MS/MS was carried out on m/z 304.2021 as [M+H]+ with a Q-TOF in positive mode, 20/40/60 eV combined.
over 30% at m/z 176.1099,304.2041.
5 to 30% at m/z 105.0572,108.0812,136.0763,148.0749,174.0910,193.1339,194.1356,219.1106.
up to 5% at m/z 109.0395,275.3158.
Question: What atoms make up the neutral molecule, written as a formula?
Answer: C17H25N3O2
Question: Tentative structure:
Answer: N1(c2ccccc2OC)CCC(NC(=O)C2CCCC2N)C1
Question: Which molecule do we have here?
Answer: 2-amino-N-[1-(2-methoxyphenyl)pyrrolidin-3-yl]cyclopentane-1-carboxamide
